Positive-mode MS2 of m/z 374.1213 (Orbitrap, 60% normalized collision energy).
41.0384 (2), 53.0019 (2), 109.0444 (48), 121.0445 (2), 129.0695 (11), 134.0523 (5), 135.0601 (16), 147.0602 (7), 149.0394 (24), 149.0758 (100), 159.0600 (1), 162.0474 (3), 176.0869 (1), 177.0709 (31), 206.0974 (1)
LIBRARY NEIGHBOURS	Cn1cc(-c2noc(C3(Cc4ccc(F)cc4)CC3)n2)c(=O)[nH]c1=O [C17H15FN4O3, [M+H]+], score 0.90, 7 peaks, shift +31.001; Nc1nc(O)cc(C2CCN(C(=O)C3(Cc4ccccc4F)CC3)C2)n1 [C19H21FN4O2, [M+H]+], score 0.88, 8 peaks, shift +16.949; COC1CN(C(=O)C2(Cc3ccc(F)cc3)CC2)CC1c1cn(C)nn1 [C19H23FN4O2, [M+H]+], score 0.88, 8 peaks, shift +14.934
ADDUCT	[M+H]+
NEUTRAL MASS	373.1148
FORMULA	C20H20FNO3S
CLASS	Organoheterocyclic compounds / Thienopyridines
GROUPS	ester; ketone; tertiary amine; benzene ring; thiophene; aryl fluoride
SMILES	CC(=O)Oc1cc2c(s1)CCN(C(C(=O)C1CC1)c1ccccc1F)C2
NAME	Prasugrel
